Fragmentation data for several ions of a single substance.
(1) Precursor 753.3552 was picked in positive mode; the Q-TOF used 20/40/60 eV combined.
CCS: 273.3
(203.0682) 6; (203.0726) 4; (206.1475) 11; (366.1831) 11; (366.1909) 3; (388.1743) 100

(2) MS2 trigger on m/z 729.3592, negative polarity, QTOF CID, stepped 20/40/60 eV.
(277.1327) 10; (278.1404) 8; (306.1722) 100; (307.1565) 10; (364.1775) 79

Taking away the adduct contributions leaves 365.1830 from 753.3552 as [2M+Na]+; 365.1832 from 729.3592 as [2M-H]-.
formula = C19H27NO6
fragments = from the [2M-H]- precursor, 364.1775 C19H26NO6-, 307.1565 C17H23O5-, 306.1722 C17H24NO4-, 278.1404 C15H20NO4-
smiles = O=C(c1ccc(OCC(=O)O)c(OCC)c1)N1CCOCC1CC(C)C
